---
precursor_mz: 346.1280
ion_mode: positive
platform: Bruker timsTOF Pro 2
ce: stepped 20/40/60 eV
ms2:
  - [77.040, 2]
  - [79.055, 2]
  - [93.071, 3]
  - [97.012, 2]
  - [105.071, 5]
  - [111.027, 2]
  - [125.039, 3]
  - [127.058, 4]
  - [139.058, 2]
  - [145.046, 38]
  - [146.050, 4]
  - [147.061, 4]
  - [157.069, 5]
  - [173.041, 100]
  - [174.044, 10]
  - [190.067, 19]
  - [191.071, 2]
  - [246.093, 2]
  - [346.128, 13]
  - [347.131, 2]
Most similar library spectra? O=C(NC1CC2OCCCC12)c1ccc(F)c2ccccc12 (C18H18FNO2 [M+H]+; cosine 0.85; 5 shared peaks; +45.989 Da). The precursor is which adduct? [M+H]+. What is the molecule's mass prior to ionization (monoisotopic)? 345.1199. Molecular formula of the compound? C19H20FNO2S. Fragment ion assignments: 190.067 C11H9FNO+; 173.041 C11H6FO+; 145.046 C10H6F+. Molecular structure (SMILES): O=C(NC1CCOC2(CCSC2)C1)c1ccc(F)c2ccccc12. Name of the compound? 4-fluoro-N-{6-oxa-2-thiaspiro[4.5]decan-9-yl}naphthalene-1-carboxamide.
